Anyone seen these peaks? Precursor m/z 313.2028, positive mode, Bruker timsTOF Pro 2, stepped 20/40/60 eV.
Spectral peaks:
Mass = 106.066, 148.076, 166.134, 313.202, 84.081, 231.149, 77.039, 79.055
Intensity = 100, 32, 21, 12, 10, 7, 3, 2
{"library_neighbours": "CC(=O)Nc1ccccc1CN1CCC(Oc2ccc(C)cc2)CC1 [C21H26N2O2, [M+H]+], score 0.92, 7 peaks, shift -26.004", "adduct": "[M+H]+", "neutral_mass": "312.1950", "candidate_formulas": "C18H24N4O (+1.6 ppm), C14H29FO6 (+2.3 ppm), C8H22F2N10O (+2.9 ppm), C17H29ClN2O (-4.2 ppm), C12H29ClN4O3 (+8.7 ppm); 20 CHNOPSFCl formulas within 10 ppm", "formula": "C18H24N4O", "diagnostic_ions": "84.081 = tetrahydropyridinium (piperidine type); 77.039 = phenyl", "rdbe": "9", "smiles": "CC(=O)Nc1ccc(CN2CCCC(n3cc(C)cn3)C2)cc1"}
